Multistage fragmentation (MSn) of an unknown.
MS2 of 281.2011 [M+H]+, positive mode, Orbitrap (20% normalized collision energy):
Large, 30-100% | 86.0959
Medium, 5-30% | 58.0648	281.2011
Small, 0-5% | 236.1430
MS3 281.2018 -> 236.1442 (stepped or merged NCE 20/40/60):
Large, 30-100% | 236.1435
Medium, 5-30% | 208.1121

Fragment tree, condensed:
C19H25N2+ -(C2H7N)-> C17H18N+
Formula: C19H24N2
Smiles: CN(C)CCCN1c2ccccc2CCc2ccccc21
Name: imipramine
